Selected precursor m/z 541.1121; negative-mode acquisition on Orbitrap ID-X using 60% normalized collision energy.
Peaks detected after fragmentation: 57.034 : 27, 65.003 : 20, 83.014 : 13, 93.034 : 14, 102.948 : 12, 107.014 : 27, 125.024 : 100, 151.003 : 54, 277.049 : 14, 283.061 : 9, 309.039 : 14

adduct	[M-H]-
formula	C30H22O10
name	Chamaejasmine
smiles	O=C1c2c(O)cc(O)cc2OC(c2ccc(O)cc2)C1C1C(=O)c2c(O)cc(O)cc2OC1c1ccc(O)cc1
